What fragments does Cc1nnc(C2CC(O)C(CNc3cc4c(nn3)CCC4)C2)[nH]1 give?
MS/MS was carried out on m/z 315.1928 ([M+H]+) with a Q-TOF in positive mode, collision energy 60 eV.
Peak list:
136.087   100 <C7H10N3+>, 148.087   99 <C8H10N3+>, 147.080   60, 134.072   51 <C7H8N3+>, 162.103   33 <C9H12N3+>, 92.050   33 <C6H6N+>, 77.039   32 <C6H5+>, 119.061   28 <C7H7N2+>, 94.066   20 <C6H8N+>, 120.068   20 <C7H8N2+>, 84.057   14 <C3H6N3+>, 121.077   14 <C7H9N2+>, 79.055   13 <C6H7+>, 97.064   12 <C6H9O+>, 160.088   11 <C9H10N3+>, 106.053   11 <C6H6N2+>
Collision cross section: 182.4
